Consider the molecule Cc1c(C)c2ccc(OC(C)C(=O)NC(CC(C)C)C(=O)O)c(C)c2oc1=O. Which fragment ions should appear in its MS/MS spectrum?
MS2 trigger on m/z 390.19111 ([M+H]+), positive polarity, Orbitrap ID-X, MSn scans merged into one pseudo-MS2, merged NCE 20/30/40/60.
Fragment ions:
> 30 %: 231.10153 [C14H15O3+]	86.09627 [C5H12N+]	91.05414	205.08584 [C12H13O3+]	344.18563 [C20H26NO4+]	159.08023 [C11H11O+]	131.08539 [C10H11+]. 5–30 %: 203.10654 [C13H15O2+].
